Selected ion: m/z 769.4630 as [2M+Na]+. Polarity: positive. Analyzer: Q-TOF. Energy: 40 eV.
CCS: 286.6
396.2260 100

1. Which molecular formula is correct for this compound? C21H31N3O3
2. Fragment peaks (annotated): 396.2260 C21H31N3NaO3+
